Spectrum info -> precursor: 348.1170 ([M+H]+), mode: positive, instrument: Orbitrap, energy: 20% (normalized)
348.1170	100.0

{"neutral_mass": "347.1104", "candidate_formulas": "C17H18FN3O2S (-1.9 ppm), C19H19ClFNO2 (+2.6 ppm), C15H12F3N7 (-2.6 ppm), C9H20ClF2N7OS (-2.7 ppm), C13H21ClF3NO4 (-4.0 ppm); 41 CHNOPSFCl formulas within 5 ppm", "formula": "C17H18FN3O2S"}
